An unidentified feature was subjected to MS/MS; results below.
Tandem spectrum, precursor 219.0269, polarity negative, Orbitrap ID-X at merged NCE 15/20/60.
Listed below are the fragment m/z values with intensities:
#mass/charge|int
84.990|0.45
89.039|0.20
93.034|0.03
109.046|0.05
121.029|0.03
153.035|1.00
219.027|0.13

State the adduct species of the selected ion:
[M-H]-
Formula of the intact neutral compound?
C9H7F3O3
Top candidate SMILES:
O=C(O)c1ccc(COC(F)(F)F)cc1
Annotated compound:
4-[(TRIFLUOROMETHOXY)METHYL]BENZOIC ACID
